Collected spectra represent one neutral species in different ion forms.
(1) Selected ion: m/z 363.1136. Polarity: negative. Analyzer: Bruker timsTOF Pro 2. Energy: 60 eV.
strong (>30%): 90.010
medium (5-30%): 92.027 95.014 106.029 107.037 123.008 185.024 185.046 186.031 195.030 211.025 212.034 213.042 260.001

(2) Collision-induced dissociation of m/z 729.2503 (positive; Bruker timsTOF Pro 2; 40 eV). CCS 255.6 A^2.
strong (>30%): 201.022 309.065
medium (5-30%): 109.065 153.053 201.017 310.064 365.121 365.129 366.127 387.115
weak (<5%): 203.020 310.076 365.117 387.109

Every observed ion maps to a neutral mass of 364.1209 from 363.1136 as [M-H]-, 364.1215 from 729.2503 as [2M+H]+.
FORMULA: C16H20N4O4S
FRAGMENTS: from the [2M+H]+ precursor, 309.065 C12H13N4O4S+, 109.065 C7H9O+
SMILES: CC(C)(C)n1cc(C#N)c(NS(=O)(=O)c2cc(OC)ccc2OC)n1
